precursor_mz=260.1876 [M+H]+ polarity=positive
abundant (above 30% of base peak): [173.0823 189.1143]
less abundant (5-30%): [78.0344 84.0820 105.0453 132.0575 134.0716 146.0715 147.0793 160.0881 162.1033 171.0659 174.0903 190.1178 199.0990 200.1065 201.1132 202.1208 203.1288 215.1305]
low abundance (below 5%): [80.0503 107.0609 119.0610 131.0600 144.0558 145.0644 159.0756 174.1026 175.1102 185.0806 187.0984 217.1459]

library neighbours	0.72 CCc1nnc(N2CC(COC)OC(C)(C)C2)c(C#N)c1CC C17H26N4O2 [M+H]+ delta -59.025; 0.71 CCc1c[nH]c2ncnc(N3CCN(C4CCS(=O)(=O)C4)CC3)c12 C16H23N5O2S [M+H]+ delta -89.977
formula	C14H21N5
precursor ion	C14H22N5+
fragments	215.1305 C12H15N4+, 201.1132 C11H13N4+, 199.0990 C11H11N4+, 189.1143 C10H13N4+, 174.0903 C9H10N4+, 173.0823 C9H9N4+, 147.0793 C8H9N3+, 146.0715 C8H8N3+
groups	tertiary amine, nitrile
smiles	CCc1nnc(N2CC(N(C)C)C2)c(C#N)c1CC
instrument	Bruker timsTOF Pro 2
collision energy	40 eV
ccs	165.4
